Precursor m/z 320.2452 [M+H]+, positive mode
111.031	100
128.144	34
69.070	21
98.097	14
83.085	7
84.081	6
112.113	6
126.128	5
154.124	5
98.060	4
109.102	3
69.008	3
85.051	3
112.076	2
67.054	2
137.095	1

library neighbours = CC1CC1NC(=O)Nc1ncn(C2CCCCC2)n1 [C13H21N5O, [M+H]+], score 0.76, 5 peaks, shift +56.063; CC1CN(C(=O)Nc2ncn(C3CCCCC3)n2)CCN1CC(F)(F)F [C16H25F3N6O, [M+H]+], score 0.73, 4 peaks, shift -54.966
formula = C17H29N5O
name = N-(1-cyclohexyl-1H-1,2,4-triazol-3-yl)-4-ethylazepane-1-carboxamide
smiles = N(C(=O)N1CCCC(CC)CC1)c1ncn(C2CCCCC2)n1
instrument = Bruker timsTOF Pro 2
collision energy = 60 eV
ccs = 187.5
